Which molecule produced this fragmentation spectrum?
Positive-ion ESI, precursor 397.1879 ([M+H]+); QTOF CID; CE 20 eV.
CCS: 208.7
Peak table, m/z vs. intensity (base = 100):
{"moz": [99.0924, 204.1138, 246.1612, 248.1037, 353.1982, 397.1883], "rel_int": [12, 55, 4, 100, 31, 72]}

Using [M+H]+, the arithmetic 397.1879 - 1.0073 gives 396.1806 Da for M.
100 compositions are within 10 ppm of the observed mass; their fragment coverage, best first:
C14H24N10O2S +0.5 ppm, 100%
C18H25FN4O5 -0.7 ppm, 100%
C19H29N2O5P -2.0 ppm, 100%
C21H24N4O4 +2.2 ppm, 100%
C20H29ClN2O4 -2.4 ppm, 100%
Result: C21H24N4O4 (+2.2 ppm, RDBE 12). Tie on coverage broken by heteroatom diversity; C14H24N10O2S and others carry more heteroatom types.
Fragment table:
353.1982 C20H25N4O2+, loss of carbon dioxide (CO2)
248.1037 C12H14N3O3+, loss of C9H11NO
246.1612 C14H20N3O+, loss of C7H5NO3
204.1138 C11H14N3O+, loss of C10H11NO3
99.0924 C5H11N2+, loss of C16H14N2O4
Give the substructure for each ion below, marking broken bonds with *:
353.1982 *c1ccc(C(=O)N2CCN(CC(=O)Nc3ccccc3CC)CC2)cn1
248.1037 *CN1CCN(C(=O)c2ccc(C(=O)O)nc2)CC1
246.1612 *N1CCN(CC(=O)Nc2ccccc2CC)CC1
204.1138 *CN1CCN(C(=O)c2ccc(*)nc2)CC1
Record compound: 5-(4-{[(2-ethylphenyl)carbamoyl]methyl}piperazine-1-carbonyl)pyridine-2-carboxylic acid [C21H24N4O4] CCc1ccccc1NC(=O)CN1CCN(C(=O)c2ccc(C(=O)O)nc2)CC1
